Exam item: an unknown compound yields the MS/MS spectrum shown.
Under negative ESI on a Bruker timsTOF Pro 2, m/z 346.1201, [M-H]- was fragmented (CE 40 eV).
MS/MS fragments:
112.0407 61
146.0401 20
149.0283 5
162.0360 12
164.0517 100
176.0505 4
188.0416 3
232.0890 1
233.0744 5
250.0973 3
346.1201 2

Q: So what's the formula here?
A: C17H18FN3O4
Q: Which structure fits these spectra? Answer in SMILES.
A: c1cc2c(cc1F)NC(=O)CC2C(=O)NCCN1C(=O)CCCC1=O
